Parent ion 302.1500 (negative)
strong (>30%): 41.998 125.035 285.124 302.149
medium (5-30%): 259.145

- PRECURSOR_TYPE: [M-H]-
- Write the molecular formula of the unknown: C16H21N3O3
- Which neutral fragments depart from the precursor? H3N (ammonia) to 285.124; CHNO (isocyanic acid) to 259.145
- What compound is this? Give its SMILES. Oc1ccc(C2CCN(C(=O)C3(NC(N)=O)CC3)CC2)cc1
- Instrument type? Orbitrap ID-X
- Which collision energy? NCE 20%
